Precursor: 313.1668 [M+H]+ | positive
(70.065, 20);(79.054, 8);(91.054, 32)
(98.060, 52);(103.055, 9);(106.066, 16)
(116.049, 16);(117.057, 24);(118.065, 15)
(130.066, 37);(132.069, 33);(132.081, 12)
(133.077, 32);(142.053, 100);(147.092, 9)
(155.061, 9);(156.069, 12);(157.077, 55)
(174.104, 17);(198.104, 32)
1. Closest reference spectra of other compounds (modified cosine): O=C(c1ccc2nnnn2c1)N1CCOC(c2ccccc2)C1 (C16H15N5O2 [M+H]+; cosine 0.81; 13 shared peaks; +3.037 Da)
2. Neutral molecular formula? C17H20N4O2
3. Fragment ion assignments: 198.104 C12H12N3+, 157.077 C10H9N2+, 142.053 C9H6N2+, 98.060 C5H8NO+, 91.054 C7H7+
4. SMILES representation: Cc1ccc(-n2ccc(NC(=O)CC3CCCC(=O)N3)n2)cc1
5. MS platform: Bruker timsTOF Pro 2
6. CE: 60 eV
7. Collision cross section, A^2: 175.6
